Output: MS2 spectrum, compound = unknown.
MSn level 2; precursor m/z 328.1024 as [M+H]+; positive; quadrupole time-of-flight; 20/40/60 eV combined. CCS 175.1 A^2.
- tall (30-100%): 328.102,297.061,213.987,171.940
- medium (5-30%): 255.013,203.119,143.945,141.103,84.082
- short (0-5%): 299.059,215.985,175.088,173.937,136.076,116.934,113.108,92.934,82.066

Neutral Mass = 327.0946
Fragments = 297.061 C13H18BrN2O+; 255.013 C10H12BrN2O+; 213.987 C8H9BrNO+; 203.119 C12H15N2O+; 171.940 C5H3BrNO+; 143.945 C4H3BrN+; 141.103 C7H13N2O+; 84.082 C5H10N+
Neutral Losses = CH5N (methylamine) to 297.061
Formula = C14H22BrN3O
Rdbe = 5
Smiles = CNCC1CCCN1C(=O)c1cc(Br)cn1C(C)C
